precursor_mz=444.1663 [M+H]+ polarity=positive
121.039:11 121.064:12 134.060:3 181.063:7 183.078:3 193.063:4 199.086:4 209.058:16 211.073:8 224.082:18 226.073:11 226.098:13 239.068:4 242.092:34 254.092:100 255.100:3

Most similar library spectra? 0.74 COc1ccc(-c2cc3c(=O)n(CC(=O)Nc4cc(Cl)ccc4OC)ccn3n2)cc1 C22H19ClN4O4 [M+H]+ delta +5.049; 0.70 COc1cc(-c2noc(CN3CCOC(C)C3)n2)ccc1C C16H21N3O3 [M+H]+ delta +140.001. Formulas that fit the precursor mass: C11H28F2N5O9P (-0.6 ppm), C24H21N5O4 (-0.7 ppm), C13H24ClF2N9O4 (-4.0 ppm); 95 CHNOPSFCl formulas within 5 ppm. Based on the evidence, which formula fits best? C24H21N5O4. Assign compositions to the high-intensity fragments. 254.092 C14H12N3O2+; 242.092 C13H12N3O2+; 226.098 C13H12N3O+; 224.082 C13H10N3O+; 211.073 C12H9N3O+; 209.058 C12H7N3O+; 181.063 C11H7N3+; 121.064 C8H9O+. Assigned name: 5-{[3-(3-ETHOXYPHENYL)-1,2,4-OXADIAZOL-5-YL]METHYL}-2-(3-METHOXYPHENYL)-4H,5H-PYRAZOLO[1,5-A]PYRAZIN-4-ONE. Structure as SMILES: CCOc1cccc(-c2noc(Cn3ccn4nc(-c5cccc(OC)c5)cc4c3=O)n2)c1. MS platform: Orbitrap ID-X. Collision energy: NCE 60.
